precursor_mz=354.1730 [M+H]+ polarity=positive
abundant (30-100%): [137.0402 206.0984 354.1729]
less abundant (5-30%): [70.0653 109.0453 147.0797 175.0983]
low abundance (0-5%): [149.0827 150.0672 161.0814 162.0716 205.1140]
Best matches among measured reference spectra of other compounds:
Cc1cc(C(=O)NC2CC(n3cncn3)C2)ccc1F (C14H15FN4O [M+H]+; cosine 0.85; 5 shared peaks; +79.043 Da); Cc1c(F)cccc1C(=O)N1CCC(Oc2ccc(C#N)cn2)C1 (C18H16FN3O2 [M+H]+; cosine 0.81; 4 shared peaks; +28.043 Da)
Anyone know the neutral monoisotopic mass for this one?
353.1652
Molecular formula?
C19H20FN5O
Functional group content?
amide; benzene ring; pyridine; piperazine; pyrazole; aryl fluoride
Predicted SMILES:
Cc1ccc(C(=O)N2CCN(c3ccnc4c3cnn4C)CC2)cc1F
Instrument:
Bruker timsTOF Pro 2
CE:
40 eV
Collision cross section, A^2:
186.0
